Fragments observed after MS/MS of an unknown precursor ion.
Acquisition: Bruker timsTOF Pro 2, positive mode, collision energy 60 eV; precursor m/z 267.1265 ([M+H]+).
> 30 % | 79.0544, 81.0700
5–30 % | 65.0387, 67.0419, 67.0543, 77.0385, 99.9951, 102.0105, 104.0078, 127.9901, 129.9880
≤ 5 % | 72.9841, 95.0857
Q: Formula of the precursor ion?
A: C14H20ClN2O+
Q: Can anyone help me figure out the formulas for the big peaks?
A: 127.9901 C5H3ClNO+; 102.0105 C4H5ClN+; 99.9951 C4H3ClN+; 81.0700 C6H9+; 79.0544 C6H7+; 67.0543 C5H7+; 67.0419 C4H5N+; 65.0387 C5H5+
Q: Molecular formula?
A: C14H19ClN2O
Q: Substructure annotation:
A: amide; aryl chloride
Q: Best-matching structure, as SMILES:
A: CC(NC(=O)c1cc(Cl)c[nH]1)C1CC2CCC1C2
